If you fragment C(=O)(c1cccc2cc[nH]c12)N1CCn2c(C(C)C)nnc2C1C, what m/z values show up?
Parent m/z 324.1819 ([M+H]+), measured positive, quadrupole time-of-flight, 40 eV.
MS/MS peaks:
324.182 4 C18H22N5O+
213.103 6 C13H13N2O+
187.087 4 C11H11N2O+
181.145 47 C9H17N4+
170.060 2 C11H8NO+
165.114 7 C8H13N4+
144.045 100 C9H6NO+
143.061 3 C9H7N2+
138.103 24 C7H12N3+
123.080 2
116.050 31 C8H6N+
112.088 2 C5H10N3+
70.066 3 C4H8N+
